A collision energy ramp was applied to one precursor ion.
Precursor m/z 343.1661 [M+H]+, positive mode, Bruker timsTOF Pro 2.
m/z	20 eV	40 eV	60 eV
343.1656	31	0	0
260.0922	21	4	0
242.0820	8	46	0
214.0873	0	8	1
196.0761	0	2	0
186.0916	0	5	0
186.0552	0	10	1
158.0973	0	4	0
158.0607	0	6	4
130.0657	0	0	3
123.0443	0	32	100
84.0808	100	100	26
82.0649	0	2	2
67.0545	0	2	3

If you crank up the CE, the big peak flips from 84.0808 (C5H10N+) to 123.0443 (C7H7O2+).
MS2 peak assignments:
260.0922 C14H14NO4+, 242.0820 C14H12NO3+, 123.0443 C7H7O2+, 84.0808 C5H10N+
Q: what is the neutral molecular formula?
C19H22N2O4
SMILES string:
CCc1ccc(C(=O)Nc2cccc(C(=O)OC3CCNCC3)c2)o1
